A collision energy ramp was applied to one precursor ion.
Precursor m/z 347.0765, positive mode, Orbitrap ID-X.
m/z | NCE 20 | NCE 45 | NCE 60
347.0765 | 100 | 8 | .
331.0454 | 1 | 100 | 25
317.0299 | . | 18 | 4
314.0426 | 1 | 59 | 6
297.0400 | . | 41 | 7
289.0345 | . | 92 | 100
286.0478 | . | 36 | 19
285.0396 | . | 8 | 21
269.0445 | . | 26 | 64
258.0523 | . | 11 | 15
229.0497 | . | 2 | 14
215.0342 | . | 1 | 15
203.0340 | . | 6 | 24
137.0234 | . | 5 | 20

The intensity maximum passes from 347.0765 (C17H15O8+) at low energy to 289.0345 (C14H9O7+) at high energy.
What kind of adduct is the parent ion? [M+H]+
What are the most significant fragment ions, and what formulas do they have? 331.0454 C16H11O8+; 317.0299 C15H9O8+; 314.0426 C16H10O7+; 297.0400 C16H9O6+; 289.0345 C14H9O7+; 286.0478 C15H10O6+; 285.0396 C15H9O6+; 269.0445 C15H9O5+
Provide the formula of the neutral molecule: C17H14O8
Which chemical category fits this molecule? Phenylpropanoids and polyketides > Flavonoids > O-methylated flavonoids
Structure, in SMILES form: COc1c(O)cc2oc(-c3ccc(O)c(O)c3)c(OC)c(=O)c2c1O
What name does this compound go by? Axillarin
